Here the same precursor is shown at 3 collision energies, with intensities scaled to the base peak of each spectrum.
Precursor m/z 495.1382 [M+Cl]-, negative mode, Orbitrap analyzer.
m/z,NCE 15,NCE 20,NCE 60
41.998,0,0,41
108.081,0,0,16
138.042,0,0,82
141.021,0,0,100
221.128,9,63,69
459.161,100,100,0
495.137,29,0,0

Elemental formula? C23H29ClN4O2S
Connectivity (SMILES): Cc1ncc(Cl)cc1NCc1ccc(C(=O)NC(CC2CCCC2)C(=O)NC2CC2)s1
